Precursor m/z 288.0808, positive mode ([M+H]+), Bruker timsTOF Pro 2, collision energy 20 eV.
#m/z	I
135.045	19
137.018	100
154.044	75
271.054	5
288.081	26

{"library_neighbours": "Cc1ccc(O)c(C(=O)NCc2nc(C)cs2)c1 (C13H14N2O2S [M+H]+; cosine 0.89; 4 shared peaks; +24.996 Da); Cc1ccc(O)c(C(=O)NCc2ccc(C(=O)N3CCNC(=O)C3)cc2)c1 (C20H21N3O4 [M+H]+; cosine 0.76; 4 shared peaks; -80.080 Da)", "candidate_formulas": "C14H13N3O2S (+2.4 ppm), C19H10FNO (-3.9 ppm), C7H13F3N5O2P (-8.3 ppm); 39 CHNOPSFCl formulas within 10 ppm", "formula": "C14H13N3O2S", "smiles": "Cc1ccc(C(=O)NCc2cn3ccsc3n2)c(O)c1"}
